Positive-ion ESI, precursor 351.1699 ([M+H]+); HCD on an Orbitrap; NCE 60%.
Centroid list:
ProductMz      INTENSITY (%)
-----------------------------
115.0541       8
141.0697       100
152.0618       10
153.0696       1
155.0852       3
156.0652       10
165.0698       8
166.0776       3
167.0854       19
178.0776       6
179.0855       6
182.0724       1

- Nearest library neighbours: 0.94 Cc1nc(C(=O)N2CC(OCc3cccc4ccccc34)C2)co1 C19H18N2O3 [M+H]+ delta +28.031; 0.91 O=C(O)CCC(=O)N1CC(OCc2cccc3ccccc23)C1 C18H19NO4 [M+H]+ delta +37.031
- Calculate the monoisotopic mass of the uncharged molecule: 350.1630
- Elemental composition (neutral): C21H22N2O3
- Elemental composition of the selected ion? C21H23N2O3+
- Assign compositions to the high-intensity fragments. 178.0776 C14H10+, 167.0854 C13H11+, 165.0698 C13H9+, 152.0618 C12H8+, 141.0697 C11H9+
- Structure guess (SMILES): c1c(C(=O)N2CC(OCc3cccc4ccccc34)C2)noc1C(C)C
